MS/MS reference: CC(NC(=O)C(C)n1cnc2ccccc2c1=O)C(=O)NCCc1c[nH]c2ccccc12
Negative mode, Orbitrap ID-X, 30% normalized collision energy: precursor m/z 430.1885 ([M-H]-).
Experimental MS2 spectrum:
          m/z    intensidad
     113.0348            37
     145.0395           100
     173.0704             6
     256.1070             4
     430.1864             5
